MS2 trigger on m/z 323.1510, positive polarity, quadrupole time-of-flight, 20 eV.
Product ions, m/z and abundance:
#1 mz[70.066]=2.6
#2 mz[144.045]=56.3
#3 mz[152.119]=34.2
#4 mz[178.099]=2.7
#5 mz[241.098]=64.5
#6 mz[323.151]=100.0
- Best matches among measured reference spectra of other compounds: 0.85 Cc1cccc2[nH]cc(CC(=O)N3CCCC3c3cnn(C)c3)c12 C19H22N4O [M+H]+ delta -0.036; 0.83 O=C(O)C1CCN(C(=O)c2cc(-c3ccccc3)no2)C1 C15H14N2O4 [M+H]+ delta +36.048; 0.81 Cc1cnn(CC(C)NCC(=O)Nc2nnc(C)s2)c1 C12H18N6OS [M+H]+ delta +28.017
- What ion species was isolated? [M+H]+
- Formula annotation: C18H18N4O2
- Key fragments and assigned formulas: 241.098 C14H13N2O2+, 152.119 C8H14N3+, 144.045 C9H6NO+
- Report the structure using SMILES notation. Cc1cnn(C2CCN(C(=O)c3cc(-c4ccccc4)no3)C2)c1
